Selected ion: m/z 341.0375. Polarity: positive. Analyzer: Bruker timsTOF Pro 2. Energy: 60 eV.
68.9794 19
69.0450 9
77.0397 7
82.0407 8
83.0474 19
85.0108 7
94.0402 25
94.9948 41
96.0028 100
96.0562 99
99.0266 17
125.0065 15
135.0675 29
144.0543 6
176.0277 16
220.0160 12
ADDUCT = [M+H]+
FORMULA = C12H12N4O4S2
PRECURSOR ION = C12H13N4O4S2+
GROUPS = carboxylic acid; nitrile; sulfonamide; thiophene; pyrazole
SMILES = Cc1sc(C(=O)O)cc1S(=O)(=O)Nc1ccn(CCC#N)n1
